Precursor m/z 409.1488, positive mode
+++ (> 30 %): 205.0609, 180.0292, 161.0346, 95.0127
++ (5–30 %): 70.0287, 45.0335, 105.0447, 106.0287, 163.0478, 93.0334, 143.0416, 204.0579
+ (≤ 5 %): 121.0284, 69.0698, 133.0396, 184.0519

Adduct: [M+H]+
Candidate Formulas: C19H19F3N4O3 (+1.5 ppm), C22H27ClFO2P (-1.5 ppm), C16H26ClFN4O3S (+4.2 ppm), C13H29O12P (+4.6 ppm); 88 CHNOPSFCl formulas within 5 ppm
Formula: C19H19F3N4O3
Fragments: 205.0609 C10H9N2O3+, 163.0478 C6H6F3N2+, 161.0346 C8H5N2O2+, 143.0416 C6H5F2N2+, 106.0287 C6H4NO+, 93.0334 C6H5O+, 70.0287 C3H4NO+, 69.0698 C5H9+
Rdbe: 11
Smiles: c1cc(C(F)(F)F)nn1CCN(C(=O)c1cc(-c2ccco2)on1)C1CCCC1
Instrument: Orbitrap ID-X
Collision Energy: 60% (normalized)
